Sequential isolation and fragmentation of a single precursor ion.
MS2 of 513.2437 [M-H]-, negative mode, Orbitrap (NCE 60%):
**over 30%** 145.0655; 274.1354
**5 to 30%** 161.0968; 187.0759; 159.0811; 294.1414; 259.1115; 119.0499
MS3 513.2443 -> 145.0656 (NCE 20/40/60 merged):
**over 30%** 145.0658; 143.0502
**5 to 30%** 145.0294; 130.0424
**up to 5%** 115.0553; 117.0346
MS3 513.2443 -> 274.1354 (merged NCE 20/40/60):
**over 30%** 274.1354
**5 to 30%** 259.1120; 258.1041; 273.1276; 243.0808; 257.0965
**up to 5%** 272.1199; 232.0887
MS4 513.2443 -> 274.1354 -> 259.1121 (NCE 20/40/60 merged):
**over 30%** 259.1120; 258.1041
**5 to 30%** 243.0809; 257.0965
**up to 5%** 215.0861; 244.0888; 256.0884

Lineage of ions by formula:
C33H34FO4- -(C23H25FO3)-> C10H9O-
C33H34FO4- -(C13H16FO3)-> C20H18O- -(CH3)-> C19H15O-
Formula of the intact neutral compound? C33H35FO4. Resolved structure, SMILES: COc1ccc(F)c(-c2ccc(COc3cccc(C(CC(=O)O)C4CC4)c3)cc2C2=CCCC2(C)C)c1.
